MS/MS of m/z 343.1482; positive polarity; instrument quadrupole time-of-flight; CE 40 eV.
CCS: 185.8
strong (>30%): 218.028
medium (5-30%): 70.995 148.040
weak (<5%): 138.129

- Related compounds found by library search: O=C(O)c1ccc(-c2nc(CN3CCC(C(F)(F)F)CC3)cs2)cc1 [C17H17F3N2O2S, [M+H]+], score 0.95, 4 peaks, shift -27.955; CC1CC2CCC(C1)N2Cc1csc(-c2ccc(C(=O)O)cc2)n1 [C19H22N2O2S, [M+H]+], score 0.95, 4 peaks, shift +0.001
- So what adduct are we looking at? [M+H]+
- Formulas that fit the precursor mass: C19H22N2O2S (+2.1 ppm), C10H22N4O9 (+6.6 ppm), C16H26N2O2S2 (-7.7 ppm), C10H21F2N6O3P (+8.3 ppm), C17H21F3N2S (+9.3 ppm); 66 CHNOPSFCl formulas within 10 ppm
- Best-fit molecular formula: C19H22N2O2S
- Proposed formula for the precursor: C19H23N2O2S+
- Tentative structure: O=C(O)c1ccc(-c2nc(CN3CCCC4(CC3)CC4)cs2)cc1
